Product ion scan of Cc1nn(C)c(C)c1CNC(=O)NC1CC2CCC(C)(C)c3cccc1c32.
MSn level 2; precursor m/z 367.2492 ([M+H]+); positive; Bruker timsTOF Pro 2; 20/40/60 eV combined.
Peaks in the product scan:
# large, >30%
123.0922, 367.2507, 111.0922
# medium, 5-30%
166.0981, 185.1328
# small, <5%
143.0860, 109.0763, 129.0699
Ion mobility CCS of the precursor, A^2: 198.3
